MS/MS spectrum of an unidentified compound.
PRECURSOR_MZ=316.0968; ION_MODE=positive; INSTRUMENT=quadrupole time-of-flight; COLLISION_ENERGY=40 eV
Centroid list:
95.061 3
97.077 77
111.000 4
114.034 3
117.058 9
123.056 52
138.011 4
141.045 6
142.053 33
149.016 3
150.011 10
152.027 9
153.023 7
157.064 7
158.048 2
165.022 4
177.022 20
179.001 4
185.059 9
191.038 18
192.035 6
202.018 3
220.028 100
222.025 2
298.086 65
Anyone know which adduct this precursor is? [M+H]+
Mass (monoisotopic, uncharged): 315.0887
Elemental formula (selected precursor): C15H15ClN5O+
Label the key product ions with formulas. 298.086 C15H13ClN5+, 220.028 C10H7ClN3O+, 97.077 C5H9N2+
What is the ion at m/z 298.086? C15H13ClN5+
Name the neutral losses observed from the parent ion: H2O (water) to 298.086
Which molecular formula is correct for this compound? C15H14ClN5O
RDBE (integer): 11
Q: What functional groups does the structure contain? amide, benzene ring, pyrazole, aryl chloride
Give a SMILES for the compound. Cc1cc(C(=O)Nc2ccn(-c3ccccc3Cl)n2)n(C)n1
